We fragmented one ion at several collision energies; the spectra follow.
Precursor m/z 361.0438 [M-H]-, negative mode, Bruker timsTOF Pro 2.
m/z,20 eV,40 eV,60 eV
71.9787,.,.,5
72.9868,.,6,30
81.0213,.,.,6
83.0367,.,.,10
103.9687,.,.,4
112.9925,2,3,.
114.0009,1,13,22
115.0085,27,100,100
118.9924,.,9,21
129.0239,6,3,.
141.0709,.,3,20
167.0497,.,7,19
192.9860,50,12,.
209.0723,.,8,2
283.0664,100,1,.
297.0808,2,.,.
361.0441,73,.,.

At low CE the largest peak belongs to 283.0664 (C14H11N4OS-); by high CE, 115.0085 (C2H3N4S-) is largest.
FRAGMENTS	283.0664 C14H11N4OS-; 192.9860 C3H5N4O2S2-; 141.0709 C11H9-; 115.0085 C2H3N4S-
FORMULA	C15H14N4O3S2
SMILES	CS(=O)(=O)Nc1nnc(NC(=O)Cc2ccc3ccccc3c2)s1
NAME	N-(5-methanesulfonamido-1,3,4-thiadiazol-2-yl)-2-(naphthalen-2-yl)acetamide
